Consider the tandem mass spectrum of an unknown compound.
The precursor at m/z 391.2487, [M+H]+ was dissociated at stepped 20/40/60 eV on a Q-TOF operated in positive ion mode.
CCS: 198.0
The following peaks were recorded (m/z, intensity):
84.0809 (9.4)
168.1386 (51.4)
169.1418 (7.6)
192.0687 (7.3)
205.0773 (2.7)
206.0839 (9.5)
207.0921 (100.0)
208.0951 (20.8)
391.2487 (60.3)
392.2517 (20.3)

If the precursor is [M+H]+, then M = 391.2487 - 1.0073 = 390.2414 Da.
Note: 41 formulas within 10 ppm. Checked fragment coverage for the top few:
C24H30N4O -1.4 ppm, 79%
C16H32ClFN8 -2.1 ppm, 36%
C17H27FN10 +2.6 ppm, 43%
C21H31FN4O2 -4.3 ppm, 37%
C19H30N6O3 +8.9 ppm, 36%
Selected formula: C24H30N4O (error -1.4 ppm, RDBE 12).
Observed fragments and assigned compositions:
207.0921 C14H11N2+, loss of C10H20N2O
206.0839 C14H10N2+, loss of C10H21N2O
192.0687 C13H8N2+, loss of C11H23N2O
168.1386 C10H18NO+, loss of C14H13N3
84.0809 C5H10N+, loss of C19H21N3O; tetrahydropyridinium (piperidine type)
The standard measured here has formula C24H30N4O and structure OC1CCCC1N1CCC(NCc2ccc(-n3cnc4ccccc43)cc2)CC1.
